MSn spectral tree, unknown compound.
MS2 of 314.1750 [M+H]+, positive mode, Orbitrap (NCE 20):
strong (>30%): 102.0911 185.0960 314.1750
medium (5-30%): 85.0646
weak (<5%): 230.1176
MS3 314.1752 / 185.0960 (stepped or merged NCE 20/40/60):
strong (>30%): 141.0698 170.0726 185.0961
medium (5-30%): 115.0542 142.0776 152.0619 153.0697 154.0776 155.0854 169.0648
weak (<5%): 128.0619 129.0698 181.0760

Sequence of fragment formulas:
C19H24NO3+, minus C6H11NO2 gives C13H13O+
1. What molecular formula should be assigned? C19H23NO3
2. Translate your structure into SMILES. C(NC(=O)C(C)c1ccc2cc(OC)ccc2c1)C1CCCO1
